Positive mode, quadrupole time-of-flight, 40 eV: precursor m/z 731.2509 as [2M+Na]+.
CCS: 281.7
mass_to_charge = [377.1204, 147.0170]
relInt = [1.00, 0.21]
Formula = C16H17F3N4O2
